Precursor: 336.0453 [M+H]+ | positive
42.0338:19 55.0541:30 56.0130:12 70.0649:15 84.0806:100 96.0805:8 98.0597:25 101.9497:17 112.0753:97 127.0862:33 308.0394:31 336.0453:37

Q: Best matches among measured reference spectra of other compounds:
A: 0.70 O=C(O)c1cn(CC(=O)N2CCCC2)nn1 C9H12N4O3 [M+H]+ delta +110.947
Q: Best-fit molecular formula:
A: C13H14BrN5O
Q: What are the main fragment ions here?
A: 112.0753 C6H10NO+, 98.0597 C5H8NO+, 96.0805 C6H10N+, 84.0806 C5H10N+, 70.0649 C4H8N+, 56.0130 C2H2NO+, 55.0541 C4H7+, 42.0338 C2H4N+
Q: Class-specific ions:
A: 70.0649 = pyrrolinium (proline/pyrrolidine immonium)
Q: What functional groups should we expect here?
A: amide, benzene ring, pyrrolidine, aryl bromide
Q: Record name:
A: 5-(4-bromophenyl)-2-[2-oxo-2-(1-pyrrolidinyl)ethyl]-2H-tetraazole
Q: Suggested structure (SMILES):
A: O=C(Cn1nnc(-c2ccc(Br)cc2)n1)N1CCCC1
Q: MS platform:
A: Orbitrap ID-X, MSn scans merged into one pseudo-MS2
Q: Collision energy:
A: NCE 20/30/40/60 merged
